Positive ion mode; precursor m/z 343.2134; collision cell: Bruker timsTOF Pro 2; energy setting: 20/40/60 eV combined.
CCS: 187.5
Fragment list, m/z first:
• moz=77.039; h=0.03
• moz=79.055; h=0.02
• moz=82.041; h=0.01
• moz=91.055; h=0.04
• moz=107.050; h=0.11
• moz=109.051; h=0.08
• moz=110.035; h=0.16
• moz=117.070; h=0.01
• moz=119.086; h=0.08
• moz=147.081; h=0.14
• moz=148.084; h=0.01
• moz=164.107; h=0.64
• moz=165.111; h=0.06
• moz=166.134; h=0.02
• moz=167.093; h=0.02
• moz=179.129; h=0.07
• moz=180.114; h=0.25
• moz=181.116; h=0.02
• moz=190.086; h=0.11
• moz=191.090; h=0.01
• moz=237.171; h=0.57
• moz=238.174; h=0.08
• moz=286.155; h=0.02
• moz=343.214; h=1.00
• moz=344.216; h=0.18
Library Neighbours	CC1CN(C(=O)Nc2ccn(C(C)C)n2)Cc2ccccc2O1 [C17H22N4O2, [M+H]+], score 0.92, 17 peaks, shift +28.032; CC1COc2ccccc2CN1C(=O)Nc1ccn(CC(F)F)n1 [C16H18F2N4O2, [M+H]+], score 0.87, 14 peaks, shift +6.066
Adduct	[M+H]+
Formula	C19H26N4O2
Precursor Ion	C19H27N4O2+
Fragments	237.171 C12H21N4O+, 180.114 C9H14N3O+, 164.107 C10H14NO+
Groups	urea, benzene ring, pyrazole
Name	3-methyl-N-[1-(3-methylbutyl)-1H-pyrazol-3-yl]-2,3,4,5-tetrahydro-1,4-benzoxazepine-4-carboxamide
Smiles	CC(C)CCn1ccc(NC(=O)N2Cc3ccccc3OCC2C)n1
